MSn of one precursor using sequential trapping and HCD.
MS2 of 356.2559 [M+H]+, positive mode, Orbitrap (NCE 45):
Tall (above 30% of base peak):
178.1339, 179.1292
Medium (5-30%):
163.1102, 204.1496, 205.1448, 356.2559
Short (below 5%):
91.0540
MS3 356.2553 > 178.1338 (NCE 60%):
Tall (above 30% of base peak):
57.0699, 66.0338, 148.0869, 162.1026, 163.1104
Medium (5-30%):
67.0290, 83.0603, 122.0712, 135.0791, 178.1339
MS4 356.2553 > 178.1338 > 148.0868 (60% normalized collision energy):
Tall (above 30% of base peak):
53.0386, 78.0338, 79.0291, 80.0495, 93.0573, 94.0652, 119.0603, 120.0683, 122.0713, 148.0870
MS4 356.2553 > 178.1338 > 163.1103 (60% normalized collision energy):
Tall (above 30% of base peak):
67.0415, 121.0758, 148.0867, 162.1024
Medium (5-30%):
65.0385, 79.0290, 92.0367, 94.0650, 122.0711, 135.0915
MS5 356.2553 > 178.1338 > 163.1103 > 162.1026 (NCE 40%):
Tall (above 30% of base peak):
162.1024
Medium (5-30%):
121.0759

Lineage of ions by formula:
C19H30N7+ -(C9H14N4)-> C10H16N3+ -(C2H6)-> C8H10N3+
C19H30N7+ -(C9H14N4)-> C10H16N3+ -(CH3)-> C9H13N3+ -(H)-> C9H12N3+
Formula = C19H29N7
Smiles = CCNc1cc(C)nc(N2CCN(c3ccc(C(C)(C)C)nn3)CC2)n1
